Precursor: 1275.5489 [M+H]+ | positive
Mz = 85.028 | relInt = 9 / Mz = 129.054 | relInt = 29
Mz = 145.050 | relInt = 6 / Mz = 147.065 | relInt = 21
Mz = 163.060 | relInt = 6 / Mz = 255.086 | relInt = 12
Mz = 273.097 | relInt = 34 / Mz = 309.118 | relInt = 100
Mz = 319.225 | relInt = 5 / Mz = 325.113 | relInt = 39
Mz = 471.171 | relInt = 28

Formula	C56H90O32
Groups	ester; alcohol; glycoside
Smiles	C=C1CC23CCC4C(C)(C(=O)OC5OC(CO)C(O)C(OC6OC(CO)C(O)C(O)C6O)C5OC5OC(C)C(O)C(O)C5O)CCCC4(C)C2CCC1(OC1OC(CO)C(O)C(OC2OC(CO)C(O)C(O)C2O)C1OC1OC(CO)C(O)C(O)C1O)C3
Name	Rebaudioside n
Instrument	Orbitrap ID-X
Collision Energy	NCE 15%
